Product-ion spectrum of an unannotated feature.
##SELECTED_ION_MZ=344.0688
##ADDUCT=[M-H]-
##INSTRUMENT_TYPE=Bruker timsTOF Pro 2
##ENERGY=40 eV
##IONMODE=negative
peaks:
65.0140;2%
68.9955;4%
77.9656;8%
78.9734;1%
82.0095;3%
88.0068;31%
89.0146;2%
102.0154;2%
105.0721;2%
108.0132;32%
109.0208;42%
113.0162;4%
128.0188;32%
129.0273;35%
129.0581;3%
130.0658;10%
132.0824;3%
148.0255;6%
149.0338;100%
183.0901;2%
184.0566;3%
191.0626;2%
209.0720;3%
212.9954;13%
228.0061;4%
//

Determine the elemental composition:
C14H14F3N3O2S
Which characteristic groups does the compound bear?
sulfonamide, benzene ring, pyrazole, trifluoromethyl
Substance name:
N-({bicyclo[4.2.0]octa-1,3,5-trien-7-yl}methyl)-1-(2,2,2-trifluoroethyl)-1H-pyrazole-4-sulfonamide
Please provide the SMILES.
O=S(=O)(NCC1Cc2ccccc21)c1cnn(CC(F)(F)F)c1
